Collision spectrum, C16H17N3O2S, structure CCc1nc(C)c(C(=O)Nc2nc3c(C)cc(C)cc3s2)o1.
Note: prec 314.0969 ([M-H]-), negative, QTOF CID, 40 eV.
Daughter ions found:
productMz = 69.0337 I = 6 / productMz = 82.0655 I = 4 / productMz = 95.0365 I = 6 / productMz = 110.0605 I = 100 / productMz = 150.0386 I = 10 / productMz = 162.0380 I = 87 / productMz = 176.0408 I = 4 / productMz = 176.0531 I = 3 / productMz = 177.0488 I = 75 / productMz = 178.0328 I = 8 / productMz = 242.0750 I = 8 / productMz = 314.0959 I = 21
Ion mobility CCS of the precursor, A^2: 194.5
